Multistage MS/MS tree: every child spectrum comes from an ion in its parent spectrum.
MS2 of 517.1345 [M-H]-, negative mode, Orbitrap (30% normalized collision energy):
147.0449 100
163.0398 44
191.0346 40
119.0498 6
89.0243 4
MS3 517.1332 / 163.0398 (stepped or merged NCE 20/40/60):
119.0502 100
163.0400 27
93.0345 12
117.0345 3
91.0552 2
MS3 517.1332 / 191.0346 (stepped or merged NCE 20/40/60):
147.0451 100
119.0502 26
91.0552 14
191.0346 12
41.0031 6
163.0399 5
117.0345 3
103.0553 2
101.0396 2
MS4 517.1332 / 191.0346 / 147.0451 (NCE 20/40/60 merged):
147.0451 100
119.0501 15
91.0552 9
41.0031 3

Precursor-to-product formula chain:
C25H25O12-, minus C16H18O9 gives C9H7O3-
C25H25O12-, minus C15H18O8 gives C10H7O4-, minus CO2 gives C9H7O2-
Q: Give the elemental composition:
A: C25H26O12
Q: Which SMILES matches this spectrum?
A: O=C(C=Cc1ccc(O)cc1)OCC1=CC2OC(=O)C3=COC(OC4OC(CO)C(O)C(O)C4O)C1C32
Q: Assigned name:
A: 10-O-Coumaroyl-10-O-deacetylasperuloside
